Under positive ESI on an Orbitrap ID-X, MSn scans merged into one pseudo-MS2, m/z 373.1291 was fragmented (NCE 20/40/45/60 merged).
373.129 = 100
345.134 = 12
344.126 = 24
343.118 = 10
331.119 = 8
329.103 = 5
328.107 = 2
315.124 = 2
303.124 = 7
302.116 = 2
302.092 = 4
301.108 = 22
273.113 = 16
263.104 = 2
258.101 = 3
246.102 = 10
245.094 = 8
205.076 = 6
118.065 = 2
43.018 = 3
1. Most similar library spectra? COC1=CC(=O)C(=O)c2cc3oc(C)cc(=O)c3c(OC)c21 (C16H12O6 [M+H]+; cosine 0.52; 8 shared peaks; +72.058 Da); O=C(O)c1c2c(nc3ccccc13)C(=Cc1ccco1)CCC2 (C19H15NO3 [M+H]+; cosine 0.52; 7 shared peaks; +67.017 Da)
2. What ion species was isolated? [M+H]+
3. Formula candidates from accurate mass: C21H16N4O3 (-1.1 ppm), C11H22F2N6O2S2 (+1.2 ppm), C14H22F2O9 (-3.7 ppm), C12H25ClN4O5S (-4.3 ppm), C17H25Cl2F3O (-4.4 ppm); 58 CHNOPSFCl formulas within 5 ppm
4. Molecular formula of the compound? C21H16N4O3
5. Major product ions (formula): 345.134 C20H17N4O2+; 344.126 C20H16N4O2+; 343.118 C20H15N4O2+; 331.119 C19H15N4O2+; 303.124 C18H15N4O+; 301.108 C18H13N4O+; 273.113 C17H13N4+; 246.102 C16H12N3+
6. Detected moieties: ketone, benzene ring, pyridine, furan, pyrazole
7. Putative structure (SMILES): CC(=O)c1oc2nc3c(c(C)nn3-c3ccccc3)c(-c3ccco3)c2c1N
